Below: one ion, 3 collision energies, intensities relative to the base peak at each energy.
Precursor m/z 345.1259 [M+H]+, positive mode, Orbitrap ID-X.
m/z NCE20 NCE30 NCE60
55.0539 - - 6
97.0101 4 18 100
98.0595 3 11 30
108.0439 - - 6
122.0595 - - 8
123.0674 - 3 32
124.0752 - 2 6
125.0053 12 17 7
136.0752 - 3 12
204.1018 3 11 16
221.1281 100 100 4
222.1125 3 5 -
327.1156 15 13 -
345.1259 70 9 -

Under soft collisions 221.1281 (C12H17N2O2+) leads; under hard collisions 97.0101 (C5H5S+) leads.
1. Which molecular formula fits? C18H20N2O3S
2. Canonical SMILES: COc1ccc(N2CC(CNC(=O)Cc3cccs3)CC2=O)cc1
